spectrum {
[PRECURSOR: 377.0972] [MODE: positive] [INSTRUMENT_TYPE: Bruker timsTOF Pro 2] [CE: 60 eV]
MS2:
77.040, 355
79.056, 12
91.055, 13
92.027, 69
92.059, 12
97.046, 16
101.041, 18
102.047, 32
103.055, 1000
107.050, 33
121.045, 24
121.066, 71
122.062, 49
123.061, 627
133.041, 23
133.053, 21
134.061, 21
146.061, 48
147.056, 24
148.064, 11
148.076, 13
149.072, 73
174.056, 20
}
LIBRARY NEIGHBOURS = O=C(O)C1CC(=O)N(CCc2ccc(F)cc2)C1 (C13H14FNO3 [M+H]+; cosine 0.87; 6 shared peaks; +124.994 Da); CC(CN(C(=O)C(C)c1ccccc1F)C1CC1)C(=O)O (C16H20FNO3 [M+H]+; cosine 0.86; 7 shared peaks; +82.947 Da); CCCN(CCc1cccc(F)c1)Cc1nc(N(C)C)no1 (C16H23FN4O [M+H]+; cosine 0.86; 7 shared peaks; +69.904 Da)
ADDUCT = [M+H]+
FORMULA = C18H17FN2O4S
SMILES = COc1ccc(-c2noc(CS(=O)(=O)C(C)c3ccccc3F)n2)cc1
